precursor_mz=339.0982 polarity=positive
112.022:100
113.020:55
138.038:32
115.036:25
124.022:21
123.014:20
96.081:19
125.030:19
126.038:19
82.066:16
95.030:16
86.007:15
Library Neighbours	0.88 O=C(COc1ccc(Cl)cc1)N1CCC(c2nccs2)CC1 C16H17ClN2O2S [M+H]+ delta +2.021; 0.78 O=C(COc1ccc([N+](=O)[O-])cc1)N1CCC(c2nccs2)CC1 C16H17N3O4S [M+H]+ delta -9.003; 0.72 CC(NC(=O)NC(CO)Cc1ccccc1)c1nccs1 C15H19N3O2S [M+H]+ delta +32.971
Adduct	[M+H]+
Formula	C16H16F2N2O2S
Groups	amide; benzene ring; piperidine; thiazole; aryl fluoride
Smiles	O=C(COc1cc(F)cc(F)c1)N1CCC(c2nccs2)CC1
Instrument	Bruker timsTOF Pro 2
Collision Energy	60 eV
Ccs	168.7
